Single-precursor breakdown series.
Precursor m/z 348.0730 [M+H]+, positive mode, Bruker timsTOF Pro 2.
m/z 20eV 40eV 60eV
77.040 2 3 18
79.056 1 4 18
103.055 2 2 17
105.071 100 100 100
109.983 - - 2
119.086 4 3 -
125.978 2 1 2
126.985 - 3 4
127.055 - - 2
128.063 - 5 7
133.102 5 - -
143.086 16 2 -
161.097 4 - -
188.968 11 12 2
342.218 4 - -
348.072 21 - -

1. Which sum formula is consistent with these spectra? C17H17NO3S2
2. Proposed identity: 3-methanesulfonyl-N-[(4-methylphenyl)methyl]-N-(prop-2-yn-1-yl)thiophene-2-carboxamide
3. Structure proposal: C#CCN(Cc1ccc(C)cc1)C(=O)c1sccc1S(C)(=O)=O
